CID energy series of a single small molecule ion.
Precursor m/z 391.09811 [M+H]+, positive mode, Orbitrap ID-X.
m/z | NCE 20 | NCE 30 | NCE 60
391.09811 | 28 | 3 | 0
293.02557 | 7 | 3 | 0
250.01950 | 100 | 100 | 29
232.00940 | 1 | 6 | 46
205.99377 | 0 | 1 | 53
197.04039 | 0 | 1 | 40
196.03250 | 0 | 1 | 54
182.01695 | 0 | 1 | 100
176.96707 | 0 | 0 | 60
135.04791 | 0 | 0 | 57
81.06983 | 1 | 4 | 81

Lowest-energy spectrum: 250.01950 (C10H11Cl2FNO+) on top. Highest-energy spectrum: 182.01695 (C9H6ClFN+) on top.
Q: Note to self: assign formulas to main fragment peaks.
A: 250.01950 C10H11Cl2FNO+, 232.00940 C10H9Cl2FN+, 205.99377 C8H7Cl2FN+, 196.03250 C10H8ClFN+, 182.01695 C9H6ClFN+, 176.96707 C7H4Cl2F+, 81.06983 C6H9+
Q: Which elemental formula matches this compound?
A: C17H21Cl2FN2O3
Q: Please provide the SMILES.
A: Clc1cc(Cl)c(C2CN(C(=O)NC3CCC(O)CC3)CCO2)cc1F
